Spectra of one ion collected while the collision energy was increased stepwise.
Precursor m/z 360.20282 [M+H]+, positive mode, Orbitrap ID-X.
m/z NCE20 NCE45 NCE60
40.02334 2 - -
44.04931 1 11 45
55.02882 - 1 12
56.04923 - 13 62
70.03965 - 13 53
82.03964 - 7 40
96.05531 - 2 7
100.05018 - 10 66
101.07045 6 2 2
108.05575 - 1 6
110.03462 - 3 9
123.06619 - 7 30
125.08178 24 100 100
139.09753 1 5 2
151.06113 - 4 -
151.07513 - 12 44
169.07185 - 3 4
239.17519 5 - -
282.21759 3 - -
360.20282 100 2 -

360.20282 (C18H26N5O3+) dominates at low energy and 125.08178 (C5H9N4+) at high energy.
1. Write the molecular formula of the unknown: C18H25N5O3
2. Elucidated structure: COc1ccc(CC(C)CNC(=O)N2CCn3cnnc3C2)cc1OC
